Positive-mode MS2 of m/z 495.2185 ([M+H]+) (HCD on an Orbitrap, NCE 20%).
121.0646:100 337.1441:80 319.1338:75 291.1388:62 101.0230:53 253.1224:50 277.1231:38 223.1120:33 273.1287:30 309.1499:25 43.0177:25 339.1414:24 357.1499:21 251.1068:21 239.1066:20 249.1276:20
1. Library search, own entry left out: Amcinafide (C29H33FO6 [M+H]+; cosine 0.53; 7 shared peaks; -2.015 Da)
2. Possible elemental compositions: C26H32F2O7 (-0.8 ppm), C22H29ClF2N8O (-1.8 ppm), C17H31F5N6O3S (+2.8 ppm), C21H42Cl2FO5P (-3.8 ppm), C23H40Cl2N2O3S (-4.9 ppm); 154 CHNOPSFCl formulas within 5 ppm
3. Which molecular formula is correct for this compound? C26H32F2O7
4. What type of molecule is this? Lipids and lipid-like molecules > Steroids and steroid derivatives > Pregnane steroids
5. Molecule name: fluocinonide
6. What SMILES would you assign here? CC(=O)OCC(=O)C12OC(C)(C)OC1CC1C3CC(F)C4=CC(=O)C=CC4(C)C3(F)C(O)CC12C
